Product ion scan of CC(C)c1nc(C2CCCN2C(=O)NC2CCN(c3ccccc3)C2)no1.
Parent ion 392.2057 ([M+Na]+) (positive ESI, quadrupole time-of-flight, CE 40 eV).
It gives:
{"peaks": [[70.065, 0.25], [130.065, 0.03], [135.054, 0.04], [146.096, 0.11], [161.069, 0.05], [189.102, 1.00], [226.074, 0.03], [280.147, 0.04]]}
Ion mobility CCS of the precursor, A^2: 188.4
